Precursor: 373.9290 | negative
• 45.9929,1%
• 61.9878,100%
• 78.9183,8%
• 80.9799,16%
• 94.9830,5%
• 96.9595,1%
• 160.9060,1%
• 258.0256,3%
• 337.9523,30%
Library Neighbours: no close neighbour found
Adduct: [M+Cl]-
Neutral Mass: 338.9598
Formula: C10H14BrNO3S2
Precursor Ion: C10H14BrClNO3S2-
Neutral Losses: ClH (hydrogen chloride) to 337.9523
Groups: sulfonamide; thiophene; aryl bromide
Smiles: O=S(=O)(NCC1CCOCC1)c1ccc(Br)s1
Instrument: Orbitrap ID-X
Collision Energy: stepped or merged NCE 15/20/60
